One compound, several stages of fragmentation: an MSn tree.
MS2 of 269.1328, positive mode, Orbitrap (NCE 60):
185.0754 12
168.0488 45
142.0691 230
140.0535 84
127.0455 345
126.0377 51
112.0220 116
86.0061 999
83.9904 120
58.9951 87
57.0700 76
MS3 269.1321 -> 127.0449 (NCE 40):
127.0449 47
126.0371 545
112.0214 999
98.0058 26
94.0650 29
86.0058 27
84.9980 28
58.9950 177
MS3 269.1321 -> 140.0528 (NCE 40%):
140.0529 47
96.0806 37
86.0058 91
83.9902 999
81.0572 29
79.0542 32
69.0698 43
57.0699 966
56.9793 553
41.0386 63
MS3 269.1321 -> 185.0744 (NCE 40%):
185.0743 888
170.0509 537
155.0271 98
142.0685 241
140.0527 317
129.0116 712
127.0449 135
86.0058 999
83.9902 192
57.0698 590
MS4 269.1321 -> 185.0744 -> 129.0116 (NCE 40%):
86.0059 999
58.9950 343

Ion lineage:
C13H21N2O2S+ -(C7H12NO2)-> C6H9NS+
C13H21N2O2S+ -(C6H11NO2)-> C7H10NS+
C13H21N2O2S+ -(C5H8O)-> C8H13N2OS+ -(C4H8)-> C4H5N2OS+
Adduct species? [M+H]+
Molecular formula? C13H20N2O2S
Assigned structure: CC(C)(C)c1ncc(C(=O)NCC2CCCO2)s1
